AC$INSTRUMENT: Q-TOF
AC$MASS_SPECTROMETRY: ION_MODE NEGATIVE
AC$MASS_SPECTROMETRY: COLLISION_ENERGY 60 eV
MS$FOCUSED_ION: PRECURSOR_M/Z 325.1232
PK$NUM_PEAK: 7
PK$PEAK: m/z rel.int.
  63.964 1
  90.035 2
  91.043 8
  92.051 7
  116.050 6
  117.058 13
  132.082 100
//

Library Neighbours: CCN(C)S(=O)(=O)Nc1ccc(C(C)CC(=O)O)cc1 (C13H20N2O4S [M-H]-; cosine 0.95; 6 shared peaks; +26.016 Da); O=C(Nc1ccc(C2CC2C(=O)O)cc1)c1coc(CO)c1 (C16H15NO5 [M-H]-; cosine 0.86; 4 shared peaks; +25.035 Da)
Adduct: [M-H]-
Candidate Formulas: C15H22N2O4S (+1.4 ppm), C13H24F2N2OS2 (+2.0 ppm), C9H23N6O3PS (+4.5 ppm), C10H20F2N6O2S (-9.7 ppm); 53 CHNOPSFCl formulas within 10 ppm
Formula: C15H22N2O4S
Precursor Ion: C15H21N2O4S-
Fragments: 132.082 C9H10N-; 92.051 C6H6N-; 91.043 C6H5N-
Smiles: CC(CC(=O)O)c1ccc(NS(=O)(=O)N2CCCC2C)cc1
Name: 3-(4-{[(2-methylpyrrolidin-1-yl)sulfonyl]amino}phenyl)butanoic acid
